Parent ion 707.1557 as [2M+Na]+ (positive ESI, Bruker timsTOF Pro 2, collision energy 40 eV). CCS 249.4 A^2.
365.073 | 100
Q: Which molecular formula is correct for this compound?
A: C15H13F3N2O4
